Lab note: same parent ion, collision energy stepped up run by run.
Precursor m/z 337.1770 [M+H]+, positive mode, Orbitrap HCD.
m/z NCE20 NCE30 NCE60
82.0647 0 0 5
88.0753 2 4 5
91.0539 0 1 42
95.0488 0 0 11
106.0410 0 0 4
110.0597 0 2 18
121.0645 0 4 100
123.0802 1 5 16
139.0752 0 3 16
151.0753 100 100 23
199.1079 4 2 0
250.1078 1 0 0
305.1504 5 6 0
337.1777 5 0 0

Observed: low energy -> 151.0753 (C9H11O2+) base peak; high energy -> 121.0645 (C8H9O+) base peak.
Question: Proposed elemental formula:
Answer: C17H24N2O5
Question: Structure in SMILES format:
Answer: COCCN1CC(C(=O)NCc2cc(OC)ccc2OC)CC1=O
Question: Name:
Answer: N-(2,5-DIMETHOXYBENZYL)-1-(2-METHOXYETHYL)-5-OXO-3-PYRROLIDINECARBOXAMIDE
